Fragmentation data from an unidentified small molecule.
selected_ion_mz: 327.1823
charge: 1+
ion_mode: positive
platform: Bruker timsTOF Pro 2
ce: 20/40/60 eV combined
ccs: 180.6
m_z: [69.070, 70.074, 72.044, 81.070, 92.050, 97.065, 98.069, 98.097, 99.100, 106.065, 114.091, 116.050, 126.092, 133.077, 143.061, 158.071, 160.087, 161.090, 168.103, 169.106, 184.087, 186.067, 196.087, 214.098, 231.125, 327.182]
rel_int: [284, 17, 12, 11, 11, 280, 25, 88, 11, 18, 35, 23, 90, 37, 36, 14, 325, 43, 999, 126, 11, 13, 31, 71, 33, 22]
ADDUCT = [M+H]+
NEUTRAL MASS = 326.1743
PRECURSOR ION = C18H23N4O2+
FRAGMENTS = 214.098 C12H12N3O+; 168.103 C9H14NO2+; 160.087 C9H10N3+; 133.077 C8H9N2+; 126.092 C7H12NO+; 98.097 C6H12N+; 97.065 C6H9O+; 69.070 C5H9+
FORMULA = C18H22N4O2
RDBE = 10
GROUPS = amide, benzene ring, pyrazole
SMILES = O=C(CCNC(=O)C1CCCC1)Nc1cccc(-c2ccn[nH]2)c1
